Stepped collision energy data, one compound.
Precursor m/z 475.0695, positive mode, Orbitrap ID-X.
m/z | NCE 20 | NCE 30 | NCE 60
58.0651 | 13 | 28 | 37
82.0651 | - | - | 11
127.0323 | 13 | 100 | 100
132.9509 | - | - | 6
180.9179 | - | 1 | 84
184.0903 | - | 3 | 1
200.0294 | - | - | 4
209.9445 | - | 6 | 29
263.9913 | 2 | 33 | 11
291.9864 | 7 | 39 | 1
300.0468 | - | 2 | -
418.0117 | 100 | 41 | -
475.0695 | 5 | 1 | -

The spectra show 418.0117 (C15H17ClN3O3S3+) as the strongest signal at low energy, with 127.0323 (C5H7N2S+) taking its place at high energy.
Selected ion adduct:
[M+H]+
Determine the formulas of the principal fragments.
418.0117 C15H17ClN3O3S3+; 291.9864 C10H11ClNO3S2+; 263.9913 C9H11ClNO2S2+; 209.9445 C5H5ClNO2S2+; 180.9179 C4H2ClO2S2+; 127.0323 C5H7N2S+; 82.0651 C5H8N+; 58.0651 C3H8N+
What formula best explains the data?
C18H23ClN4O3S3
Structure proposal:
CCN1CCc2nc(NC(=O)C3CCN(S(=O)(=O)c4ccc(Cl)s4)CC3)sc2C1
